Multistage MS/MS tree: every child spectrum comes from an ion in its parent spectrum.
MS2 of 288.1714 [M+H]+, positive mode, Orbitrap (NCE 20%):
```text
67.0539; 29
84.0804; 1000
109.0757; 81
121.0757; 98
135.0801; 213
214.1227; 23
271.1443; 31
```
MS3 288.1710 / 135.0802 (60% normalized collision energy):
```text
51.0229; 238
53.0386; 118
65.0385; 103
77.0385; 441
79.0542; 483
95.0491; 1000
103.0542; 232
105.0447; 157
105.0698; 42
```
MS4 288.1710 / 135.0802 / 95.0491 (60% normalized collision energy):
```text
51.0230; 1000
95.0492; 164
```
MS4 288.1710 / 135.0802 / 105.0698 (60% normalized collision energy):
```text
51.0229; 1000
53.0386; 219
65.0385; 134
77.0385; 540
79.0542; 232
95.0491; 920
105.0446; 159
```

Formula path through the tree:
C16H22N3O2+, minus C7H11N3O gives C9H11O+, minus C3H4 gives C6H7O+
C16H22N3O2+, minus C7H11N3O gives C9H11O+, minus CH2O gives C8H9+
Question: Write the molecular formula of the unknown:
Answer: C16H21N3O2
Question: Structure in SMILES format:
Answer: Cc1ccc(C)c(OCc2nc(C3(N)CCCC3)no2)c1
